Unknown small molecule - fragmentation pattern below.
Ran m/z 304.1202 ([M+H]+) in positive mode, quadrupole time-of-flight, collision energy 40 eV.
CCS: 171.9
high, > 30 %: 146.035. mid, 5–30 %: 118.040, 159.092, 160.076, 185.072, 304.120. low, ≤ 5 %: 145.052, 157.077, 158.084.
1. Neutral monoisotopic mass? 303.1120
2. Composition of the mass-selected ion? C17H14N5O+
3. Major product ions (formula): 185.072 C11H9N2O+, 159.092 C10H11N2+, 146.035 C7H4N3O+
4. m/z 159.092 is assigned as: C10H11N2+
5. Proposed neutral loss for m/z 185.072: C6H5N3
6. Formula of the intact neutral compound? C17H13N5O
7. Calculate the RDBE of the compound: 14
8. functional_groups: amide, benzene ring, pyridine, pyrazole, pyrimidine
9. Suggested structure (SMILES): Cc1ccc(NC(=O)c2cnn3cccnc23)c2cccnc12
10. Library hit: N-(8-methylquinolin-5-yl)pyrazolo[1,5-a]pyrimidine-3-carboxamide
